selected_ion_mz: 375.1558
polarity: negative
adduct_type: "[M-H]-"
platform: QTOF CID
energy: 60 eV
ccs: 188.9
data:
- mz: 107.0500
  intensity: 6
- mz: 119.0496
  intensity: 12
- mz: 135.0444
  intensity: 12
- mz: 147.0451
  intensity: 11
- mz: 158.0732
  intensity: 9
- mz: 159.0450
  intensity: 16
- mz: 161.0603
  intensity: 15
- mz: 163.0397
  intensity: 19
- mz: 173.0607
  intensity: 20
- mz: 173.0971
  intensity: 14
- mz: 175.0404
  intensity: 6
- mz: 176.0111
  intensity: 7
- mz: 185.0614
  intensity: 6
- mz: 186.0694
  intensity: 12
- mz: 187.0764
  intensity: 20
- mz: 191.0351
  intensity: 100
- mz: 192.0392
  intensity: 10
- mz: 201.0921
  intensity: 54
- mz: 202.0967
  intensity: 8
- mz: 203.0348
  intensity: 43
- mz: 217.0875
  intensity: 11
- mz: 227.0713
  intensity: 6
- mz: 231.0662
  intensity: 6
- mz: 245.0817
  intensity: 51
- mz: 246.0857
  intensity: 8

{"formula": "C19H24N2O6", "smiles": "COc1c(C)c2c(c(O)c1CC=C(C)CCC(=O)NCC(N)=O)C(=O)OC2"}
